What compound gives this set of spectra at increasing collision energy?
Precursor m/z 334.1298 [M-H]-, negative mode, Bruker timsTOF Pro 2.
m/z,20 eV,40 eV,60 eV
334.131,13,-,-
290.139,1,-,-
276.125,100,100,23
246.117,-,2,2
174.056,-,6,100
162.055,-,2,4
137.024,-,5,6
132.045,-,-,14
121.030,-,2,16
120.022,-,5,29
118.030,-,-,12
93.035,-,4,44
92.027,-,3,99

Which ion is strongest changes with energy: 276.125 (C15H18NO4-) at the low end, 174.056 (C10H8NO2-) at the high end.
Fragment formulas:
276.125 C15H18NO4-; 174.056 C10H8NO2-; 132.045 C8H6NO-; 121.030 C7H5O2-; 120.022 C7H4O2-; 118.030 C7H4NO-; 93.035 C6H5O-; 92.027 C6H4O-
Assigned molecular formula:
C17H21NO6
Best-matching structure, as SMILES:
O=C(O)COc1ccc(C(=O)N2CCOCC2C2CCCO2)cc1
